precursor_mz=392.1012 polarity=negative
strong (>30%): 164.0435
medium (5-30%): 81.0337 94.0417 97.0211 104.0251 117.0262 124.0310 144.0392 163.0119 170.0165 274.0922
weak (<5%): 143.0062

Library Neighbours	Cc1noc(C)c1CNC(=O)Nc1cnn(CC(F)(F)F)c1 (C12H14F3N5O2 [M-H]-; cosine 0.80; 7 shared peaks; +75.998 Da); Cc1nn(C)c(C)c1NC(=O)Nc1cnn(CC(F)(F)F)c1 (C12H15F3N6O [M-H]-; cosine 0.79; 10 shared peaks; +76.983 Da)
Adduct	[M+HCOO]-
Candidate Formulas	C13H16F3N5OS (+0.7 ppm), C12H27Cl2N3S2 (+1.9 ppm), C11H24ClFN3O2PS (+8.8 ppm); 79 CHNOPSFCl formulas within 10 ppm
Formula	C13H16F3N5OS
Fragments	164.0435 C5H5F3N3-; 124.0310 C5H3FN3-; 104.0251 C5H2N3-
Smiles	Cc1cnc(C(C)(C)NC(=O)Nc2cnn(CC(F)(F)F)c2)s1
Instrument	Bruker timsTOF Pro 2
Collision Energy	40 eV
Ccs	191.7
